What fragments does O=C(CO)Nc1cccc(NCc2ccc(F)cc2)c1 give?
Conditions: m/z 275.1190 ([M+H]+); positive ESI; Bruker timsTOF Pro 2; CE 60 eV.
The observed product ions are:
mass | 83.030 | 89.040 | 109.046
height | 34 | 4 | 100
ann | - | - | C7H6F+
CCS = 167.8
